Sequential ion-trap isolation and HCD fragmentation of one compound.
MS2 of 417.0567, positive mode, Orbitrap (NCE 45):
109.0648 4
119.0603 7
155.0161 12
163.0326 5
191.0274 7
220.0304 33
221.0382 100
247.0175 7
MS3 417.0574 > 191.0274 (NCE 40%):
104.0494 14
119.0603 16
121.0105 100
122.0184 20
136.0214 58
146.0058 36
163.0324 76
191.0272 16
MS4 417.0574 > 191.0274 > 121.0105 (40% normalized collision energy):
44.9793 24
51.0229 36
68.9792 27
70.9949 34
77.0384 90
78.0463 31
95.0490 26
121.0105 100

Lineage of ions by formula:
C19H17N2O5S2+ -(C10H10O4S)-> C9H7N2OS+ -(C2H2N2O)-> C7H5S+
ADDUCT	[M+H]+
FORMULA	C19H16N2O5S2
SMILES	Cc1ccc(S(=O)(=O)CC(=O)Nc2nc(-c3ccc4c(c3)OCO4)cs2)cc1
